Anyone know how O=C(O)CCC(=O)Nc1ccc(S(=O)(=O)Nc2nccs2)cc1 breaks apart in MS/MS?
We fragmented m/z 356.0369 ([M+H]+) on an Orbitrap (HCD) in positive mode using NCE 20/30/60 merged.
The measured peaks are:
55.0175 188
65.0382 344
73.0280 63
92.0491 218
93.0331 86
100.0087 264
101.0165 180
101.0232 129
108.0441 607
110.0597 375
118.0647 145
132.0441 113
146.0597 347
156.0111 476
192.0653 891
202.0609 64
238.0164 54
256.0263 999
338.0259 153
356.0363 441
